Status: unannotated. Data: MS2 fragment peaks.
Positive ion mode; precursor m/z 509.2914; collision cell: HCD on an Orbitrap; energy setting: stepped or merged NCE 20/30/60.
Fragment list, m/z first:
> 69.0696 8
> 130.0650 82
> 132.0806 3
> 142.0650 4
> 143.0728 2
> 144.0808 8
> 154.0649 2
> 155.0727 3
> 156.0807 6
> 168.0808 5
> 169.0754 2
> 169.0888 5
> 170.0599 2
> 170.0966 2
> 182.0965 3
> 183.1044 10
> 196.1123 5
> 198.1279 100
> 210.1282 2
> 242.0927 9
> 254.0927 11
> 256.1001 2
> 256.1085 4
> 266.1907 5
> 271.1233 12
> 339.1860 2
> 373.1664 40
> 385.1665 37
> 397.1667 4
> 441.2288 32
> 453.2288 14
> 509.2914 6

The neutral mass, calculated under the [M+H]+ assumption, is 509.2914 - 1.0073 = 508.2841 Da.
Filtering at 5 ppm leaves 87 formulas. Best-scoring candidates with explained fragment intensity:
C24H38ClFN8O 0.0 ppm, 96%
C23H38FN8O2P +0.4 ppm, 99%
C32H36N4O2 +0.6 ppm, 99%
C25H36N10S -0.8 ppm, 99%
Fragments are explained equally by C32H36N4O2 and C25H36N10S; identified formula C32H36N4O2 (+0.6 ppm, RDBE 17).
Taking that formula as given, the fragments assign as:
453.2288 C28H29N4O2+, loss of C4H8
441.2288 C27H29N4O2+, loss of C5H8
373.1664 C22H21N4O2+, loss of C10H16
271.1233 C19H15N2+, loss of C13H22N2O2
254.0927 C14H12N3O2+, loss of C18H25N
242.0927 C13H12N3O2+, loss of C19H25N
198.1279 C14H16N+, loss of C18H21N3O2
183.1044 C13H13N+, loss of C19H24N3O2
130.0650 C9H8N+, loss of C23H29N3O2
Assign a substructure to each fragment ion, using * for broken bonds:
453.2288 *C(C)(C)C12CC3C(=O)N4C(CC5(C(*)(C)C)c6ccccc6NC45)C(=O)N3C1Nc1ccccc12
373.1664 *C12CC3C(=O)N4C(CC5(*)c6ccccc6NC45)C(=O)N3C1Nc1ccccc12
Name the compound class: Indoles and derivatives / Pyrroloindoles
Matched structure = Amauromine, C32H36N4O2, C(=C)C(C)(C)C12CC3C(=O)N4C(CC5(C(C)(C)C=C)c6ccccc6NC45)C(=O)N3C1Nc1ccccc12
